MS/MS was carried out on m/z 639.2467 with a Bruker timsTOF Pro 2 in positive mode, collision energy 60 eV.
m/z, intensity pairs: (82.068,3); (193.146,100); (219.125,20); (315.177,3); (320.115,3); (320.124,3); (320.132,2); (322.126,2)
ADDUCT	[2M+H]+
NEUTRAL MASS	319.1200
FORMULA	C15H18ClN5O
GROUPS	amide; piperidine; aryl chloride
SMILES	n1nc2n(c1C1CCN(C(=O)c3cc(Cl)c[nH]3)CC1)CCC2
